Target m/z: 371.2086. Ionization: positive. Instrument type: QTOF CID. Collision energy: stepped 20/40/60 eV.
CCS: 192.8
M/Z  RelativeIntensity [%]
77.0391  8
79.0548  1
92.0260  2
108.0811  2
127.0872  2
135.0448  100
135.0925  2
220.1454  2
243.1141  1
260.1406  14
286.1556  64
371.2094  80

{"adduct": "[M+H]+", "formula": "C20H26N4O3", "fragments": "286.1556 C16H20N3O2+; 260.1406 C14H18N3O2+; 77.0391 C6H5+", "diagnostic_ions": "77.0391 = phenyl", "groups": "amide; methoxy; tertiary amine; benzene ring; piperidine", "smiles": "COc1ccccc1-c1nc(C2CCN(C(C)C(=O)NC3CC3)CC2)no1"}
